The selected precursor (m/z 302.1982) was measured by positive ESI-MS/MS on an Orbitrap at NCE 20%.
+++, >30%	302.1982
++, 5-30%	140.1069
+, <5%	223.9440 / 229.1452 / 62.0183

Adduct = [M+H]+
Candidate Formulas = C13H24FN5O2 (-1.6 ppm), C16H23N5O (+2.2 ppm), C16H31NS2 (+3.8 ppm), C15H28ClN3O (-3.9 ppm); 6 CHNOPSFCl formulas within 5 ppm
Formula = C16H23N5O
Smiles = C1(N(C)C(C)=O)CCN(c2cc(C)nc3cc(C)nn23)CC1
